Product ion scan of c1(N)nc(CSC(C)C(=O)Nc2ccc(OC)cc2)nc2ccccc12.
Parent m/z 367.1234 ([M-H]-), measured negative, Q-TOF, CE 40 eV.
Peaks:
Abundant: 117.046, 158.072, 193.021
Less abundant: 107.038, 150.014, 159.033, 160.040, 174.056, 188.029, 189.036, 190.044, 208.045, 210.068
Low abundance: 134.024, 142.042
CCS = 191.8
